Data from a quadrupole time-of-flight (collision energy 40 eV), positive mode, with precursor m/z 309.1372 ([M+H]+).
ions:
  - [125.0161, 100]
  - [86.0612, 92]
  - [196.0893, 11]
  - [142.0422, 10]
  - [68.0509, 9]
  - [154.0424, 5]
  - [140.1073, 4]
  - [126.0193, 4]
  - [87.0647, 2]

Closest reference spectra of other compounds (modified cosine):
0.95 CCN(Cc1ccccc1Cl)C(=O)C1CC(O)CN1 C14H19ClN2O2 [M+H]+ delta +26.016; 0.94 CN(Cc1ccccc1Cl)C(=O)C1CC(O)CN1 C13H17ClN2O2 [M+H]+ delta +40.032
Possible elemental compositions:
C9H20F4N4OS (+1.7 ppm), C16H21ClN2O2 (+2.5 ppm), C8H19F3N4O5 (-2.7 ppm), C12H25N2O3PS (-7.9 ppm), C13H25ClN2O2S (-8.4 ppm); 35 CHNOPSFCl formulas within 10 ppm
Which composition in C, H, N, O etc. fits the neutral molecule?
C16H21ClN2O2
Fragment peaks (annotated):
196.0893 C11H15ClN+, 154.0424 C8H9ClN+, 142.0422 C7H9ClN+, 140.1073 C8H14NO+, 125.0161 C7H6Cl+, 86.0612 C4H8NO+, 68.0509 C4H6N+
Structure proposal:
O=C(C1CC(O)CN1)N(Cc1ccccc1Cl)CC1CC1
Proposed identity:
(2R,4R)-N-[(2-chlorophenyl)methyl]-N-(cyclopropylmethyl)-4-hydroxypyrrolidine-2-carboxamide
